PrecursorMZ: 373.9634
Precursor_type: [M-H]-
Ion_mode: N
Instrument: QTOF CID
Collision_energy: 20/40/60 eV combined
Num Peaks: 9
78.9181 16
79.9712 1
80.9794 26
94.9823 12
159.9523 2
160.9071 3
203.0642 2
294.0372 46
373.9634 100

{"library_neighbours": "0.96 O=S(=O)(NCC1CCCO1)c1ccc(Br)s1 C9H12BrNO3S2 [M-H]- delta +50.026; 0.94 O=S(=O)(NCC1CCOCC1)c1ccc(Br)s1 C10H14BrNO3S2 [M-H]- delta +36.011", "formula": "C12H14BrN3O2S2", "fragments": "294.0372 C12H12N3O2S2-; 160.9071 C4H2BrS-; 80.9794 C4HS-; 78.9181 Br-", "rdbe": "7", "smiles": "O=S(=O)(NCC1CCn2ccnc2C1)c1ccc(Br)s1"}
